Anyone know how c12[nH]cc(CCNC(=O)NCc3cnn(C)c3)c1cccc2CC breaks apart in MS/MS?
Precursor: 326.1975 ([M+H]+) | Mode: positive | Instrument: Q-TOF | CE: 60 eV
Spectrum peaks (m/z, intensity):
high [> 30 %]: 95.061 143.074
mid [5–30 %]: 83.061 117.058 131.075 142.066 157.087 172.113
Collision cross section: 171.9
